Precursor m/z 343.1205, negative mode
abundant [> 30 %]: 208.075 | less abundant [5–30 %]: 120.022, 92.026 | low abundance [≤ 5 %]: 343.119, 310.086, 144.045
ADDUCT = [M-H]-
NEUTRAL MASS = 344.1273
FORMULA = C20H16N4O2
PRECURSOR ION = C20H15N4O2-
SMILES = COc1ccc(C(=O)Nc2c(-c3ccccc3)nc3ncccn23)cc1
INSTRUMENT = Bruker timsTOF Pro 2
COLLISION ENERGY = 40 eV
CCS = 246.4
